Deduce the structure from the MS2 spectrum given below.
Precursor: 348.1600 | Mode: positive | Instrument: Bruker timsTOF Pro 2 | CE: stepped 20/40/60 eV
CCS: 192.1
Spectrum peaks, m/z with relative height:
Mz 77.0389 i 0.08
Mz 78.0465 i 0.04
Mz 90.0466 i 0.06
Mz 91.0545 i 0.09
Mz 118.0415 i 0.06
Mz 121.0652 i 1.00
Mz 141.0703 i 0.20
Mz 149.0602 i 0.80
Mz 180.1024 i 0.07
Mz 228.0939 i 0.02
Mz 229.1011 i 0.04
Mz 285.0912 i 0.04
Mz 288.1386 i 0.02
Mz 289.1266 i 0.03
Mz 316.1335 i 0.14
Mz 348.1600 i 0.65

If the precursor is [M+H]+, then M = 348.1600 - 1.0073 = 347.1527 Da.
We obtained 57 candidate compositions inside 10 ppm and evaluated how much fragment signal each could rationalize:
C13H23FN5O3P +1.4 ppm, 98%
C22H21NO3 +1.7 ppm, 98%
C16H22N5O2P +4.6 ppm, 99%
C15H18FN7O2 +6.1 ppm, 98%
Parsimony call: C22H21NO3 (+1.7 ppm, RDBE 13) beats C16H22N5O2P, which covers the fragments equally but needs more heteroatom kinds.
The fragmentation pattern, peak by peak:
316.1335 C21H18NO2+, loss of methanol (CH4O)
180.1024 C10H14NO2+, loss of C12H8O
149.0602 C9H9O2+, loss of C13H13NO
141.0703 C11H9+, loss of C11H13NO3
121.0652 C8H9O+, loss of C14H13NO2
118.0415 C8H6O+, loss of C14H16NO2
91.0545 C7H7+, loss of C15H15NO3; benzyl/tropylium
90.0466 C7H6+, loss of C15H16NO3
77.0389 C6H5+, loss of C16H17NO3; phenyl
Likely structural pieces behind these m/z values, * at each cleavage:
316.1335 *C(=O)c1ccc(CN(C)C(=O)Cc2ccc3ccccc3c2)cc1
180.1024 *N(C)Cc1ccc(C(=O)OC)cc1
149.0602 *Cc1ccc(C(=O)OC)cc1
141.0703 *Cc1ccc2ccccc2c1
This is methyl 4-{[N-methyl-2-(naphthalen-2-yl)acetamido]methyl}benzoate (C22H21NO3): c1cc(CN(C)C(=O)Cc2ccc3ccccc3c2)ccc1C(=O)OC
